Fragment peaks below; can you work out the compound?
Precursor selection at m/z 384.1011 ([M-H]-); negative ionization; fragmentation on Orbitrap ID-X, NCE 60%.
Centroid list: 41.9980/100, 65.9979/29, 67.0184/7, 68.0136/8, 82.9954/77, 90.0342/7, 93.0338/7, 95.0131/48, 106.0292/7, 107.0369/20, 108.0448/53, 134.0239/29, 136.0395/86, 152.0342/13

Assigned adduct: [M-H]-. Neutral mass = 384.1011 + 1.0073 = 385.1084 Da.
With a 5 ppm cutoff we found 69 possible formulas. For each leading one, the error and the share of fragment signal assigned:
C14H19F4N3O3S +0.1 ppm, 100%
C13H20N7O3PS -0.6 ppm, 100%
C12H16FN9O3S +0.8 ppm, 100%
C19H19N3O4S -3.2 ppm, 100%
Equal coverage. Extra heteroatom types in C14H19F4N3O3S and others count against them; C19H19N3O4S stands (-3.2 ppm, RDBE 12).
What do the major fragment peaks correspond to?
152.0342 C7H6NO3-, loss of C12H12N2OS
136.0395 C7H6NO2-, loss of C12H12N2O2S
134.0239 C7H4NO2-, loss of C12H14N2O2S
108.0448 C6H6NO-, loss of C13H12N2O3S
107.0369 C6H5NO-, loss of C13H13N2O3S
93.0338 C6H5O-, loss of C13H13N3O3S
82.9954 C4H3S-, loss of C15H15N3O4
68.0136 C3H2NO-, loss of C16H16N2O3S
41.9980 CNO-, loss of C18H18N2O3S; cyanate
Give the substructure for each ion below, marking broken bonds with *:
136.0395 *Nc1ccc2c(c1)OCO2
134.0239 *Nc1ccc2c(c1)OCO2
82.9954 *c1cccs1
Best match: O=C(NC1CC2CC1N(C(=O)Nc1ccc3c(c1)OCO3)C2)c1cccs1 [C19H19N3O4S]
